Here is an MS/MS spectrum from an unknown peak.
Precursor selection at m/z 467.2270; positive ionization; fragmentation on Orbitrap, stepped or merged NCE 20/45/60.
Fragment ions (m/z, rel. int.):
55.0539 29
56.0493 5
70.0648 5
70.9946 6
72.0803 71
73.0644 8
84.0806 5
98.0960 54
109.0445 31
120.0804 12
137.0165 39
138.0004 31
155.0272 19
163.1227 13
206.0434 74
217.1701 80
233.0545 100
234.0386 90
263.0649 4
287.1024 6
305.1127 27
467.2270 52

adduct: [M+H]+
formula: C26H31FN4OS
smiles: O=C(Cc1csc(Cc2ccc(F)cc2)n1)NCCCCN1CCN(c2ccccc2)CC1
